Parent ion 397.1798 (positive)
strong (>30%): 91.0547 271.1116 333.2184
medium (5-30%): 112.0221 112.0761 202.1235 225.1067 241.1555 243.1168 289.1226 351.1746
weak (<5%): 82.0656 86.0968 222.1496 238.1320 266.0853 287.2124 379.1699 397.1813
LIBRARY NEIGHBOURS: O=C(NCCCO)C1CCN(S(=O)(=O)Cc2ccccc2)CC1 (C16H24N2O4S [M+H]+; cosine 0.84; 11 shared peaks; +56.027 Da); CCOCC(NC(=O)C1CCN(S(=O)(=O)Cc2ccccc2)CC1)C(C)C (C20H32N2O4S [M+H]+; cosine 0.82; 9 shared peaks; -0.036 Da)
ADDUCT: [M+H]+
FORMULA: C19H28N2O5S
PRECURSOR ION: C19H29N2O5S+
SMILES: CCC(C)C(NC(=O)C1CCN(S(=O)(=O)Cc2ccccc2)CC1)C(=O)O
NAME: (2S,3S)-3-methyl-2-[(1-phenylmethanesulfonylpiperidin-4-yl)formamido]pentanoic acid
INSTRUMENT: Bruker timsTOF Pro 2
COLLISION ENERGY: 20 eV
CCS: 190.3
